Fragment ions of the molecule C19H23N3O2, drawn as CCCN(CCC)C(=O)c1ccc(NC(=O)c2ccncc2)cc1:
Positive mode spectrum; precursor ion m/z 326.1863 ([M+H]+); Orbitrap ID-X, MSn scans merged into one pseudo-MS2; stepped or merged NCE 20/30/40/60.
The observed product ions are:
over 30%: 326.186 [C19H24N3O2+], 225.066 [C13H9N2O2+], 121.028, 106.029 [C6H4NO+], 78.034 [C5H4N+], 65.038 [C5H5+], 51.023 [C4H3+]
5 to 30%: 121.039 [C6H5N2O+]
